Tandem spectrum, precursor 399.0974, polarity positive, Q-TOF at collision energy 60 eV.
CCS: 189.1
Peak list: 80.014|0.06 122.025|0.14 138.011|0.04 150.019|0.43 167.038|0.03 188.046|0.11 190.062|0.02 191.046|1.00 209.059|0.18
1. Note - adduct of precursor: [M+H]+
2. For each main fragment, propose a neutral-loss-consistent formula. 191.046 C9H7N2O3+; 188.046 C9H6N3O2+
3. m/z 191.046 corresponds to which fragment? C9H7N2O3+
4. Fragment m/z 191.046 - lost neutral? C9H9ClN4
5. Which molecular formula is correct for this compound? C18H15ClN6O3
6. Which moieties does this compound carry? amide; benzene ring; furan; pyrimidine; aryl chloride
7. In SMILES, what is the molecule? Cc1oc2ncn(C)c(=O)c2c1C(=O)Nc1nc(-c2ccccc2Cl)nn1C
